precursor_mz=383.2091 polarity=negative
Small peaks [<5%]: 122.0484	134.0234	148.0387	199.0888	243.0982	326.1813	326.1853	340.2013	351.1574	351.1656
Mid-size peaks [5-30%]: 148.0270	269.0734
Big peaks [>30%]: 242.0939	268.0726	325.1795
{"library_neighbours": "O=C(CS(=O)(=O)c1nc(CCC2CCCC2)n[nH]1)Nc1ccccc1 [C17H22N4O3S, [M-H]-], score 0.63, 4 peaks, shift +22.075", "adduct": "[M-H]-", "formula": "C21H28N4O3", "fragments": "351.1574 C20H21N3O3-; 268.0726 C14H10N3O3-; 148.0387 C8H6NO2-; 148.0270 C7H4N2O2-; 134.0234 C7H4NO2-", "groups": "amide; methoxy; urea; benzene ring", "smiles": "COc1ccc(NC(=O)c2cc(C)n(C3CCCCC3)c2C)cc1NC(N)=O", "instrument": "Bruker timsTOF Pro 2", "collision_energy": "40 eV", "ccs": "209.2"}
